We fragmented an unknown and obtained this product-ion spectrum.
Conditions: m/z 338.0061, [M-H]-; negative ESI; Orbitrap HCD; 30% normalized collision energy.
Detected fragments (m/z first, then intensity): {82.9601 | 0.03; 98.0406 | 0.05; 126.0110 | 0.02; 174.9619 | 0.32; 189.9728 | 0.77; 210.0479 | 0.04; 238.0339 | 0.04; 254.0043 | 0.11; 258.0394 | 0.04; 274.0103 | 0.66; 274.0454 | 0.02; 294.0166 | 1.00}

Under [M-H]-, neutral M equals 338.0061 + 1.0073 = 339.0134 Da.
Of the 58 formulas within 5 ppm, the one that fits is C12H12ClF2NO4S (-2.9 ppm, RDBE 6).
Consistent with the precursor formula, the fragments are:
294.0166 C11H11ClF2NO2S-, loss of carbon dioxide (CO2)
274.0103 C11H10ClFNO2S-, loss of CHFO2
258.0394 C11H10F2NO2S-, loss of CHClO2
254.0043 C11H9ClNO2S-, loss of CH2F2O2
98.0406 C5H5FN-, loss of C7H6ClFO4S
Assign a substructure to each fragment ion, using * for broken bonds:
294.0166 *c1ccc(S(=O)(=O)NC2CCC(F)(F)C2)c(Cl)c1
258.0394 *c1ccc(S(=O)(=O)NC2CCC(F)(F)C2)c(*)c1
The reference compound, O=C(O)c1ccc(S(=O)(=O)NC2CCC(F)(F)C2)c(Cl)c1, has the formula C12H12ClF2NO4S.
Some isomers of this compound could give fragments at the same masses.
